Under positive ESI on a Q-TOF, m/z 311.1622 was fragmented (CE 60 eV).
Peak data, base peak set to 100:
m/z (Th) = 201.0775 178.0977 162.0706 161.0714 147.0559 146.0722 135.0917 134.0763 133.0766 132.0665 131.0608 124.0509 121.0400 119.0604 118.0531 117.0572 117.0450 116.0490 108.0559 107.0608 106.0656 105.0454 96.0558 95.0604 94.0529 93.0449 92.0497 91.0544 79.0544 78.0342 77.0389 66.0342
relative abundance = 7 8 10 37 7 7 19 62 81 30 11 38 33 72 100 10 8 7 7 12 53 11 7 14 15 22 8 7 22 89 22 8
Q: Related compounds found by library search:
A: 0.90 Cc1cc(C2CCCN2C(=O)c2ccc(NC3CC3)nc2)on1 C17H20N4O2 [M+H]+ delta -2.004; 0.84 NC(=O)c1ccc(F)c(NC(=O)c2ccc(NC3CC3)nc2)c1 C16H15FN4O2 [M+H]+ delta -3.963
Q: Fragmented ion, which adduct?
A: [M+H]+
Q: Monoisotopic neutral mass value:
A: 310.1542
Q: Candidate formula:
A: C16H18N6O
Q: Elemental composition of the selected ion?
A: C16H19N6O+
Q: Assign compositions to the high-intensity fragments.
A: 133.0766 C8H9N2+, 118.0531 C7H6N2+, 78.0342 C5H4N+
Q: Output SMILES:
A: c1(NC2CC2)ccc(C(=O)Nc2cc(C)nn2CCC#N)cn1
Q: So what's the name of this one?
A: N-[1-(2-cyanoethyl)-3-methyl-1H-pyrazol-5-yl]-6-(cyclopropylamino)pyridine-3-carboxamide
